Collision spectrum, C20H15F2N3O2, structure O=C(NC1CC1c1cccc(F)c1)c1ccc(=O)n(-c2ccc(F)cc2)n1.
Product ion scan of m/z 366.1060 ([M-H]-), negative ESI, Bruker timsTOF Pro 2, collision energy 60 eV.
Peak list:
227.039 4
202.068 6
200.052 4
190.048 4
189.047 8 C10H6FN2O-
185.051 9
184.056 15
175.069 5
164.052 5 C9H7FNO-
162.036 20 C9H5FNO-
160.056 4 C10H7FN-
152.052 4
146.042 5
136.021 100
116.014 47
110.041 66
101.039 5 C8H5-
95.031 4
91.029 4
90.034 3
Ion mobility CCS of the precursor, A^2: 193.0
